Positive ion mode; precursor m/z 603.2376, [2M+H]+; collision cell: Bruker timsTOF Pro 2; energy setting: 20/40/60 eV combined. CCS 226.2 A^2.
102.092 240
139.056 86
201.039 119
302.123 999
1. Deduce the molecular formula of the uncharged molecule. C14H20FNO3S
2. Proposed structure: CCCCC(=O)NC(C)c1ccc(S(C)(=O)=O)c(F)c1
